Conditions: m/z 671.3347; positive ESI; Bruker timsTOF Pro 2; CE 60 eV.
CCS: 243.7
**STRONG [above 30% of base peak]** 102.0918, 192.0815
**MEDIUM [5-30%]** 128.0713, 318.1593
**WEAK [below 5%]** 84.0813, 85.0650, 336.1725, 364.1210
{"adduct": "[2M+H]+", "formula": "C20H21N3O2", "precursor_ion": "C40H43N6O4+", "fragments": "318.1593 C20H20N3O+; 192.0815 C14H10N+; 128.0713 C6H10NO2+; 102.0918 C5H12NO+; 84.0813 C5H10N+", "smiles": "N#Cc1ccccc1-c1ccc(CNC(=O)N2CCCC2CO)cc1"}
